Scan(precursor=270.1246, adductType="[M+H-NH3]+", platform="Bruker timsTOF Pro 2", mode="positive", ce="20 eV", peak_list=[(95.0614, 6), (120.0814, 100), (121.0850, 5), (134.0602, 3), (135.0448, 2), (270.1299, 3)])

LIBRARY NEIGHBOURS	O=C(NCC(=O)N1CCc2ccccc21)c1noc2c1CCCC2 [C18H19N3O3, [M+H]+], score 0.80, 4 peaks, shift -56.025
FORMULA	C15H18N4O2
PRECURSOR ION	C15H16N3O2+
FRAGMENTS	120.0814 C8H10N+, 95.0614 C5H7N2+
SMILES	Cn1cc(CC(=O)NC(C)(C(N)=O)c2ccccc2)cn1
